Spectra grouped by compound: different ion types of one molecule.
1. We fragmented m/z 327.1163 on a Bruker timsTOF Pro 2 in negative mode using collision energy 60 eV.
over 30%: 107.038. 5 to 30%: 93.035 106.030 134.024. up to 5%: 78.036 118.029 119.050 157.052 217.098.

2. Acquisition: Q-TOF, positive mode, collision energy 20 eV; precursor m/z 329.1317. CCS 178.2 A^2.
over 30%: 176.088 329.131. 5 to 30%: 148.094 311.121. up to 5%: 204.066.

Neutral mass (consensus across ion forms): 328.1236 from 327.1163 as [M-H]-, 328.1244 from 329.1317 as [M+H]+
Molecular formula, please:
C15H18F2N2O4
Product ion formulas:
from the [M+H]+ precursor, 311.121 C15H17F2N2O3+, 176.088 C8H12F2NO+, 148.094 C7H12F2N+
Annotation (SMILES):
O=C(O)c1cc(NC(=O)C2CCN(CC(F)F)CC2)ccc1O
